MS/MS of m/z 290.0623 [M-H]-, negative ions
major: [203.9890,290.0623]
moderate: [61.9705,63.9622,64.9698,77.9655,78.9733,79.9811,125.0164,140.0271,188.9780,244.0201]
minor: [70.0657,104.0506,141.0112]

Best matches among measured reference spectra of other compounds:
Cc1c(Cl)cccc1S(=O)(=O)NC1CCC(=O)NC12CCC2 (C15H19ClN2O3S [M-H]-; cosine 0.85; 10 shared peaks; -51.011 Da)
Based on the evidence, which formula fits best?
C12H18ClNO3S
Formula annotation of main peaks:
244.0201 C10H11ClNO2S-, 203.9890 C7H7ClNO2S-, 125.0164 C7H6Cl-, 78.9733 HNO2S-, 77.9655 NO2S-
What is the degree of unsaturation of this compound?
4
Report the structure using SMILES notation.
CCC(CCO)NS(=O)(=O)c1cccc(Cl)c1C
Molecule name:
3-chloro-N-(1-hydroxypentan-3-yl)-2-methylbenzene-1-sulfonamide
Which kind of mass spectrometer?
Orbitrap ID-X, MSn scans merged into one pseudo-MS2
CE:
NCE 20/40/45/60 merged
